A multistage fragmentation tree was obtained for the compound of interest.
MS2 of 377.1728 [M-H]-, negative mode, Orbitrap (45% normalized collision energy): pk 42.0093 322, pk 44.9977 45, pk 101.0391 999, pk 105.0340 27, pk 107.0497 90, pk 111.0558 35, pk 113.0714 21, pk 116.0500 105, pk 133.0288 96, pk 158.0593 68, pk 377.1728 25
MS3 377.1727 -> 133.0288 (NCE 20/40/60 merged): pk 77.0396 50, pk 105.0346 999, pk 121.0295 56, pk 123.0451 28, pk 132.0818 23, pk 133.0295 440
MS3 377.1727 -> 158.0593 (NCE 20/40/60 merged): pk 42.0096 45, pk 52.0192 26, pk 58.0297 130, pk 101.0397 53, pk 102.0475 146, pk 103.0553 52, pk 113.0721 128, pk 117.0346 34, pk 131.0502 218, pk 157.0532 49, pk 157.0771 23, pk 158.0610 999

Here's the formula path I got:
C20H21N6O2- -(C12H16N6)-> C8H5O2-
C20H21N6O2- -(C12H15N2O2)-> C8H6N4-
Formula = C20H22N6O2
Smiles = O=C(OCc1ccccc1)N1CCN(C(c2ccccc2)c2nn[nH]n2)CC1
